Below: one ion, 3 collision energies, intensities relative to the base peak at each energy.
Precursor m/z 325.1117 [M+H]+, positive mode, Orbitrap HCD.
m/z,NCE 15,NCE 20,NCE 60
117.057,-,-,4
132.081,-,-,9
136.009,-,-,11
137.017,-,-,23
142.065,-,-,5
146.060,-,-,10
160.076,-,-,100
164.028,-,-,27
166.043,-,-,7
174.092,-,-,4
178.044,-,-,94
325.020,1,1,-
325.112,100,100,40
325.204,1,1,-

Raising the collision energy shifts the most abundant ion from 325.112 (C17H17N4OS+) to 160.076 (C10H10NO+).
Fragments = 178.044 C8H8N3S+, 164.028 C7H6N3S+, 160.076 C10H10NO+, 137.017 C6H5N2S+, 136.009 C6H4N2S+
Formula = C17H16N4OS
Smiles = O=c1cccc2n1CC1CC2CN(c2nc3cnccc3s2)C1
